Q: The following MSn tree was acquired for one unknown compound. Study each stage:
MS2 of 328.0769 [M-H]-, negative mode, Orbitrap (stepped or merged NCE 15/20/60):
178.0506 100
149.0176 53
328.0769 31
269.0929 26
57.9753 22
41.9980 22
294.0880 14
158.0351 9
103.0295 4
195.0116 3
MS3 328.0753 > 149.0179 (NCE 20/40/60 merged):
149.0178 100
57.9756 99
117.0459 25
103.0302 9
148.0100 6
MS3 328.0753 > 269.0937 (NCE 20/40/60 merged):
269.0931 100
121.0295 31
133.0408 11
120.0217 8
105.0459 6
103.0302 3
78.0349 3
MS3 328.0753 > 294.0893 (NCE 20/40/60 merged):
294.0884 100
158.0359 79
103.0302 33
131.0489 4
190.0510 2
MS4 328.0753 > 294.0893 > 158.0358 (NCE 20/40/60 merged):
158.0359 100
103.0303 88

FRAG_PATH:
C16H14N3O3S- -(C9H9NO3)-> C7H5N2S-
C16H14N3O3S- -(CHNS)-> C15H13N2O3-
C16H14N3O3S- -(H2S)-> C16H12N3O3-
From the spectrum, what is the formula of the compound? C16H15N3O3S. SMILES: COC(=O)c1cccc(C(=O)NC(=S)NCc2cccnc2)c1.
